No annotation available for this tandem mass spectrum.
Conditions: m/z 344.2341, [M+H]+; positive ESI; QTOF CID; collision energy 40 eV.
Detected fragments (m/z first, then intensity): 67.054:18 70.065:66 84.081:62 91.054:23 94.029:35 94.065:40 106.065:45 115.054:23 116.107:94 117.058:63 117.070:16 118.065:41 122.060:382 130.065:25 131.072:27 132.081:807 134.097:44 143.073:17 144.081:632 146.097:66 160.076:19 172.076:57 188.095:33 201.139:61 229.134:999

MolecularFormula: C20H29N3O2. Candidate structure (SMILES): C=CCN1CCC(Nc2ccccc2CN2CCC(CO)CC2)C1=O.
